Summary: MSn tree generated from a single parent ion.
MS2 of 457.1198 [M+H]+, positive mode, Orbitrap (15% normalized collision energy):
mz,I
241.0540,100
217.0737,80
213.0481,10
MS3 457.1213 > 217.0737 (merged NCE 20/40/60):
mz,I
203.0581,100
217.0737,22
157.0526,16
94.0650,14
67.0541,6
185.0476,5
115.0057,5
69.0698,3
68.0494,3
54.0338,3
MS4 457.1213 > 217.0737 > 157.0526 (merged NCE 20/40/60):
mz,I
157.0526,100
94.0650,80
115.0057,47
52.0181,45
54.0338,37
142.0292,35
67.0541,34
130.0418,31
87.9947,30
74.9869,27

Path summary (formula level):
C21H22ClN6O2S+ -(C12H8N4S)-> C9H14ClN2O2+ -(C2H4O2)-> C7H10ClN2+
1. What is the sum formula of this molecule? C21H21ClN6O2S
2. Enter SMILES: CCCCc1nc(Cl)c(C(=O)OC)n1Cc1ccc(-c2ccccc2-c2nn[nH]n2)s1
